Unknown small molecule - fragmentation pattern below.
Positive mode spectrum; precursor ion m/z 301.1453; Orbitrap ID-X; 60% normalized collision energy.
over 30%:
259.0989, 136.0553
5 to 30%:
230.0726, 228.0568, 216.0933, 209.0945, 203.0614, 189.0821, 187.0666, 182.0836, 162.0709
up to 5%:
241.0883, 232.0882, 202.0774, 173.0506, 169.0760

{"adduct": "[M+H]+", "formula": "C16H17FN4O", "smiles": "Cc1nnc(OC(C)C)c2nn(-c3ccccc3F)c(C)c12"}
